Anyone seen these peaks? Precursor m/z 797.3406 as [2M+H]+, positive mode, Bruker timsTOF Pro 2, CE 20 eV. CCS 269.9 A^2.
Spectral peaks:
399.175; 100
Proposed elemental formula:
C22H26N2O3S
What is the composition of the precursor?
C44H53N4O6S2+
Count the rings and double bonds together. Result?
11
